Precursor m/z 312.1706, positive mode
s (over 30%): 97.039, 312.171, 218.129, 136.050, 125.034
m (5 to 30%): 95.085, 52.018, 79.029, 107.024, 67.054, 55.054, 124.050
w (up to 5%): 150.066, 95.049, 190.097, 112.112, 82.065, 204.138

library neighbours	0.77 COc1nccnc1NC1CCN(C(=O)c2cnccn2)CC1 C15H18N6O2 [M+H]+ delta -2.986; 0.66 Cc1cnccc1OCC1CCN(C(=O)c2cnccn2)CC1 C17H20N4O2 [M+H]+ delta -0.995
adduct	[M+H]+
formula	C18H21N3O2
fragments	218.129 C12H16N3O+; 136.050 C6H6N3O+; 107.024 C5H3N2O+; 95.085 C7H11+; 79.029 C4H3N2+; 67.054 C5H7+; 55.054 C4H7+; 52.018 C3H2N+
smiles	O=C(c1cnccn1)N1CCC(CCOc2ccccc2)CC1
name	2-[4-(2-PHENOXYETHYL)PIPERIDINE-1-CARBONYL]PYRAZINE
instrument	Orbitrap ID-X, MSn scans merged into one pseudo-MS2
collision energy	merged NCE 20/30/40/60
